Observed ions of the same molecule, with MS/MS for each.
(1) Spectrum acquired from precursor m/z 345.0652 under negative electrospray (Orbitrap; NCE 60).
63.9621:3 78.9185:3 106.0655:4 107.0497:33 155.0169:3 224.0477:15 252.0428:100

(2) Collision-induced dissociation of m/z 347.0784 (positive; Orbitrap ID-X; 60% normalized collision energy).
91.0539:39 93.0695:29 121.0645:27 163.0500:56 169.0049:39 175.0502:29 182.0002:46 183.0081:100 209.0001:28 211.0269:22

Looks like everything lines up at 346.0725 from 345.0652 as [M-H]-, 346.0711 from 347.0784 as [M+H]+ neutral.
Which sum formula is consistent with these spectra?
C17H15ClN2O4
Major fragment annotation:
from the [M-H]- precursor, 107.0497 C7H7O-
Q: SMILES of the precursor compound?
Cc1ccc(OCC(=O)NN=Cc2cc3c(cc2Cl)OCO3)cc1
